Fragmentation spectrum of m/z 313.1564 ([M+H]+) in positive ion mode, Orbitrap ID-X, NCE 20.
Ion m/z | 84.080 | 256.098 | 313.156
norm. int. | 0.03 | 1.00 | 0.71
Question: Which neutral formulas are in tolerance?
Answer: C16H17FN6 (-2.4 ppm), C18H20F4 (-3.2 ppm), C14H26ClFO4 (-4.0 ppm); 18 CHNOPSFCl formulas within 5 ppm
Question: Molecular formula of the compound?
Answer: C16H17FN6
Question: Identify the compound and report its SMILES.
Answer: CN1CCN(c2nc(N)c(C#N)c(-c3ccc(F)cc3)n2)CC1
